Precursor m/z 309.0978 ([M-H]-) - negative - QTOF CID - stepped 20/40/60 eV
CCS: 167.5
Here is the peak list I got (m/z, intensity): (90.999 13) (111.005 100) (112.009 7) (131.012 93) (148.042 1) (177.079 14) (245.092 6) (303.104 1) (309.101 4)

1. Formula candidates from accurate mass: C11H15ClN8O (-2.1 ppm), C13H18ClF3N2O (-2.9 ppm), C14H13F3N4O (+3.0 ppm), C13H24Cl2N2S (+4.4 ppm), C9H14N10OS (-7.1 ppm); 45 CHNOPSFCl formulas within 10 ppm
2. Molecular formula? C14H13F3N4O
3. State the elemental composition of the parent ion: C14H12F3N4O-
4. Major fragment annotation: 177.079 C8H9N4O-; 131.012 C6H2F3-; 111.005 C6HF2-; 90.999 C6F-
5. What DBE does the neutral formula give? 9
6. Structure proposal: Cc1nnc(CNC(=O)c2cc(F)c(F)cc2F)n1C1CC1
